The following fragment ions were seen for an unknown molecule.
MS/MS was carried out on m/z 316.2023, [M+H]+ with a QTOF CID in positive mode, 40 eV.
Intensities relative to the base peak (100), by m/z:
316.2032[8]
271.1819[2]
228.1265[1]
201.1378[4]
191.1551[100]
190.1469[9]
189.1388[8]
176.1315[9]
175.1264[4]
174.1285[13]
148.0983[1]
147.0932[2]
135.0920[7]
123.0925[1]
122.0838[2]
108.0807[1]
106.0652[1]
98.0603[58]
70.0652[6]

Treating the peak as [M+H]+ leaves a neutral of 316.2023 - 1.0073 = 315.1950 Da.
18 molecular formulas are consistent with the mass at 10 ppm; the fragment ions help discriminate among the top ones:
C18H25N3O2 +1.1 ppm, 96%
C15H26FN3O3 -2.5 ppm, 89%
C11H22FN9O +6.0 ppm, 98%
C15H29N3O2S -9.6 ppm, 86%
C14H21N9 +9.6 ppm, 70%
Fragment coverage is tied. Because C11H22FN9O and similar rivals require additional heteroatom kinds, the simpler C18H25N3O2 is chosen (+1.1 ppm; RDBE 8).
Interpreting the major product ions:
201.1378 C13H17N2+, loss of C5H9NO2
191.1551 C12H19N2+, loss of C6H7NO2
190.1469 C12H18N2+, loss of C6H8NO2
189.1388 C12H17N2+, loss of C6H9NO2
176.1315 C11H16N2+, loss of C7H10NO2
174.1285 C12H16N+, loss of C6H10N2O2
135.0920 C8H11N2+, loss of C10H15NO2
98.0603 C5H8NO+, loss of C13H18N2O
70.0652 C4H8N+, loss of C14H18N2O2
Fragmentation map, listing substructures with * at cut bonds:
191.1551 *Nc1cc(N2CCCCC2)ccc1C
190.1469 *Nc1cc(N2CCCCC2)ccc1C
189.1388 *Nc1cc(N2CCCCC2)ccc1C
176.1315 *Nc1cc(N2CCCCC2)ccc1*
What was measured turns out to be Cc1ccc(N2CCCCC2)cc1NC(=O)C1CCCC(=O)N1, i.e. C18H25N3O2.
Isomers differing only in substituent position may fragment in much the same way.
